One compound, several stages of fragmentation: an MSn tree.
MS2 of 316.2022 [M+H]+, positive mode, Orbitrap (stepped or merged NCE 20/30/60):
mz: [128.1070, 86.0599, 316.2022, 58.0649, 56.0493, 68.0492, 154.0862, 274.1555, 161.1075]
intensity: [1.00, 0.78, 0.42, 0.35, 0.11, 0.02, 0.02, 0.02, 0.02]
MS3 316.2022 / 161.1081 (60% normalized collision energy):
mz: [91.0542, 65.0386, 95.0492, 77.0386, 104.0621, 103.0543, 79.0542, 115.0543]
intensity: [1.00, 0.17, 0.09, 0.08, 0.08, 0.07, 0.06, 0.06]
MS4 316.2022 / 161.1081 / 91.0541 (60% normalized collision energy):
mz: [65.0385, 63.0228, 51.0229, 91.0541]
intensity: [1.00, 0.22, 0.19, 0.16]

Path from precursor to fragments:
C18H26N3O2+, minus C8H13NO2 gives C10H13N2+
Q: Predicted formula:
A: C18H25N3O2
Q: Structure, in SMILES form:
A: CC(C)c1ccc(-c2noc(C3CN(C(C)C)CCO3)n2)cc1
